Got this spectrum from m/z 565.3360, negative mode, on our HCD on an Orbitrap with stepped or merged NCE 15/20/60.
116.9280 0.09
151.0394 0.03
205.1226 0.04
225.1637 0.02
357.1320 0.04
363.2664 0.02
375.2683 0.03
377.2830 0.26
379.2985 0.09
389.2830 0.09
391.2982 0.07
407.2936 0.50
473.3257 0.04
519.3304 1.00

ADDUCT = [M+HCOO]-
NEUTRAL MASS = 520.3400
CANDIDATE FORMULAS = C25H49ClN4O5 (-2.6 ppm), C24H41FN10O2 (-3.8 ppm), C30H48O7 (-4.2 ppm); 51 CHNOPSFCl formulas within 5 ppm
FORMULA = C30H48O7
PRECURSOR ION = C31H49O9-
FRAGMENTS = 519.3304 C30H47O7-, 473.3257 C29H45O5-, 407.2936 C28H39O2-, 379.2985 C27H39O-, 377.2830 C27H37O-, 205.1226 C13H17O2-
RDBE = 7
CLASS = Lipids and lipid-like molecules > Prenol lipids > Triterpenoids
NP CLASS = Terpenoids / Triterpenoids
SMILES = CC1(C)CCC2(C(=O)O)CCC3(C)C(=CCC4C5(C)CC(O)C(O)C(CO)(CO)C5CCC43C)C2C1O
NAME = Bellericagenin B
MAIN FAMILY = Metteniusaceae
